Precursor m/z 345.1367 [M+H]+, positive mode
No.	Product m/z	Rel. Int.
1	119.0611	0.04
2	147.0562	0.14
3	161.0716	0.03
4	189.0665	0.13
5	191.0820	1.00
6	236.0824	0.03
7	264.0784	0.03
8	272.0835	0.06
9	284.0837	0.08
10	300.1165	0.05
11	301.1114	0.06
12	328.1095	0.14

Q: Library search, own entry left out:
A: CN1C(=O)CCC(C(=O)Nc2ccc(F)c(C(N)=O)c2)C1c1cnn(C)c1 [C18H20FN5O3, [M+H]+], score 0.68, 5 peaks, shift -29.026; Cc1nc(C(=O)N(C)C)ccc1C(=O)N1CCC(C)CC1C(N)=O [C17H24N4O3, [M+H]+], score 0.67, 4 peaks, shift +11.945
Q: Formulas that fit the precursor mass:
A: C16H25Cl2F3 (+2.6 ppm), C17H17FN4O3 (+2.8 ppm), C15H19F3N4S (+3.4 ppm), C10H14F2N10O2 (+7.3 ppm); 72 CHNOPSFCl formulas within 10 ppm
Q: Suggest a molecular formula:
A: C17H17FN4O3
Q: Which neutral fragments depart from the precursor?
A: H3N (ammonia) to 328.1095
Q: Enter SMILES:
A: NC(=O)c1ccc(F)c(NC(=O)c2ccc(N3CCOCC3)nc2)c1
Q: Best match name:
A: N-(5-carbamoyl-2-fluorophenyl)-6-(morpholin-4-yl)pyridine-3-carboxamide
Q: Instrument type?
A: Bruker timsTOF Pro 2
Q: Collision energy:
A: 40 eV
